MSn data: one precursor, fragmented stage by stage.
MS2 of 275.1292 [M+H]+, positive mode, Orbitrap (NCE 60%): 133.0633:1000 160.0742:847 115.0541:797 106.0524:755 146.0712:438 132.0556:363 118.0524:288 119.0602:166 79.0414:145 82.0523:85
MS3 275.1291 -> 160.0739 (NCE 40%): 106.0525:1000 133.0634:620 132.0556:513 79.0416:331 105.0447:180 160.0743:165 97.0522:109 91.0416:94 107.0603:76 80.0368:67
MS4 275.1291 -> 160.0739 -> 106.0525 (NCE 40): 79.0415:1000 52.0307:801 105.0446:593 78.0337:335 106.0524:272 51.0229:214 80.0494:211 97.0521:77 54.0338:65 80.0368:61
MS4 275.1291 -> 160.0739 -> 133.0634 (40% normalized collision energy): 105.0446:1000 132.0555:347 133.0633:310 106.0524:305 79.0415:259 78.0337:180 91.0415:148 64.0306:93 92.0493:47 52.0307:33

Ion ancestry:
C17H15N4+ -(C9H7)-> C8H8N4+ -(C2H2N2)-> C6H6N2+
C17H15N4+ -(C9H7)-> C8H8N4+ -(CHN)-> C7H7N3+
Question: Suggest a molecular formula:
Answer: C17H14N4
Question: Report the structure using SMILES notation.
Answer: C(#Cc1ccccc1)CNc1ccc(-n2cncn2)cc1
Question: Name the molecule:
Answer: N-(3-phenylprop-2-yn-1-yl)-4-(1H-1,2,4-triazol-1-yl)aniline
